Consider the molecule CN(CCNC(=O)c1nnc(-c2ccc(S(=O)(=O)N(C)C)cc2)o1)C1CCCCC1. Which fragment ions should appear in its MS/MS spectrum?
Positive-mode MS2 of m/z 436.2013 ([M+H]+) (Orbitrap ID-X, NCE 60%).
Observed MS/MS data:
101.0705/100 C4H9N2O+
58.0648/54 C3H8N+
83.0851/40 C6H11+
55.0539/37 C4H7+
254.0592/21 C10H12N3O3S+
183.1488/21 C10H19N2O+
73.0756/9 C3H9N2+
69.9919/7
212.0375/7
323.0806/7 C13H15N4O4S+
160.0753/4
148.0751/4 C9H10NO+
44.0493/3 C2H6N+
252.0434/3 C10H10N3O3S+
187.0627/3
70.0284/3 C3H4NO+
146.0471/3
337.0973/3 C14H17N4O4S+
